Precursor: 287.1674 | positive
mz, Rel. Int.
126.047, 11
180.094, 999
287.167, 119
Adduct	[M+H]+
Candidate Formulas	C15H26O3S (-0.5 ppm), C13H20F2N4O (-1.4 ppm), C16H19FN4 (+2.6 ppm), C10H21F3N4O2 (-5.4 ppm), C11H25F2N2O2P (-7.2 ppm); 13 CHNOPSFCl formulas within 10 ppm
Formula	C16H19FN4
Fragments	180.094 C9H11FN3+
Rdbe	9
Smiles	CN(CC1CCCN1c1cc(F)ncn1)c1ccccc1
Instrument	Bruker timsTOF Pro 2
Collision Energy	20 eV
Ccs	164.9
